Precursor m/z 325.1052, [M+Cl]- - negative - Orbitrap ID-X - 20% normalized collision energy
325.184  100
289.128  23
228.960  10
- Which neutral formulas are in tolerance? C14H21ClF2N2 (-1.2 ppm), C12H17F3N4O (+1.2 ppm), C13H22O7 (-2.6 ppm), C8H19N8O2P (-3.7 ppm), C9H19ClN8O (-4.3 ppm); 10 CHNOPSFCl formulas within 5 ppm
- Composition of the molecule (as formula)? C12H17F3N4O
- Fragment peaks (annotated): 289.128 C12H16F3N4O-
- Please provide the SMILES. N(CC1CCN(CC(F)(F)F)C1)C(=O)c1cc(C)[nH]n1
